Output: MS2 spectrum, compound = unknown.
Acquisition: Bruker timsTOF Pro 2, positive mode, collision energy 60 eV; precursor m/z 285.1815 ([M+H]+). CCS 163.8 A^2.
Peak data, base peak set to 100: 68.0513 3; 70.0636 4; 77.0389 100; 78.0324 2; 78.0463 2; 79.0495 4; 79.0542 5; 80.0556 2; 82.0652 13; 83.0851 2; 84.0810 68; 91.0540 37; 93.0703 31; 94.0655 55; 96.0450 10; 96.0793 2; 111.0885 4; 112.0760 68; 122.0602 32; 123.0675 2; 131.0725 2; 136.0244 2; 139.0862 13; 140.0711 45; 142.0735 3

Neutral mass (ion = [M+H]+): 285.1815 - 1.0073 = 284.1742 Da.
Entry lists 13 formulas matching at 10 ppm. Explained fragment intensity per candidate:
C14H24N2O4 +2.2 ppm, 96%
C15H20N6 -2.5 ppm, 66%
C12H21FN6O -6.6 ppm, 87%
C14H25ClN4 -9.0 ppm, 69%
Given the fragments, C14H24N2O4 is the most plausible formula (+2.2 ppm; RDBE 4).
Peak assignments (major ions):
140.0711 C7H10NO2+, loss of C7H15NO2
112.0760 C6H10NO+, loss of C8H15NO3
94.0655 C6H8N+, loss of C8H17NO4
84.0810 C5H10N+, loss of C9H15NO4; tetrahydropyridinium (piperidine type)
77.0389 C6H5+, loss of C8H20N2O4
Here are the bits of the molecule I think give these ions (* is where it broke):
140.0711 *C(=O)C1CCN(C)C(=O)C1
112.0760 *C1CCN(C)C(=O)C1
Output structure CC(C)CC(CNC(=O)C1CCN(C)C(=O)C1)C(=O)O, formula C14H24N2O4.
Caveat: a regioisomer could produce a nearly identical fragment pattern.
